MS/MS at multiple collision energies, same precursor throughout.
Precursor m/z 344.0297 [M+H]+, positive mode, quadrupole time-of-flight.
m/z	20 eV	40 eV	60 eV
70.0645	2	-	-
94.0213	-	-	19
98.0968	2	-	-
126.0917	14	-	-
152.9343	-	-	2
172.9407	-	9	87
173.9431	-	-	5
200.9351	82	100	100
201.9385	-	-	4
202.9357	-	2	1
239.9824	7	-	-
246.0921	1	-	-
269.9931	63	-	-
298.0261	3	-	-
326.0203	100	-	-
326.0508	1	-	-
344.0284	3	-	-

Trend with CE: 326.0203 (C14H14BrFNO2+) dominant early, 200.9351 (C7H3BrFO+) dominant late.
Q: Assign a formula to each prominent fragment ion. 326.0203 C14H14BrFNO2+; 269.9931 C11H10BrFNO+; 200.9351 C7H3BrFO+; 172.9407 C6H3BrF+; 126.0917 C7H12NO+; 94.0213 C6H3F+
Molecular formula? C14H15BrFNO3
What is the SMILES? CC(CN(C(=O)c1cc(Br)ccc1F)C1CC1)C(=O)O
